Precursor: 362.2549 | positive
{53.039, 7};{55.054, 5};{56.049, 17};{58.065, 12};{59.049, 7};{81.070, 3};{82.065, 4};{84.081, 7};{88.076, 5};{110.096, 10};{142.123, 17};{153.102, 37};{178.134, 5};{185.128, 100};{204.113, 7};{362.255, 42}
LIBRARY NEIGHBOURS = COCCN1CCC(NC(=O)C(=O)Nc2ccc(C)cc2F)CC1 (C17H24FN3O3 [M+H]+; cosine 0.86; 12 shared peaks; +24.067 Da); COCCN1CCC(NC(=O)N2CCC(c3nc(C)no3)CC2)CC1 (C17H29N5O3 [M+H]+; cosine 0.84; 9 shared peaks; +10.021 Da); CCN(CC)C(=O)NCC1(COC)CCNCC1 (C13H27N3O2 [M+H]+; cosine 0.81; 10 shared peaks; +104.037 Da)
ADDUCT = [M+H]+
NEUTRAL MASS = 361.2478
CANDIDATE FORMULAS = C19H31N5O2 (-0.4 ppm), C14H32ClN9 (+1.9 ppm), C14H31F4N5O (+3.2 ppm), C18H35NO6 (+3.3 ppm), C17H36N3O3P (-5.0 ppm); 7 CHNOPSFCl formulas within 5 ppm
FORMULA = C19H31N5O2
SMILES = COCCN1CCC(NC(=O)N2CCc3cnc(C(C)C)nc3C2)CC1
INSTRUMENT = Orbitrap ID-X, MSn scans merged into one pseudo-MS2
COLLISION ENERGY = merged NCE 20/30/40/60
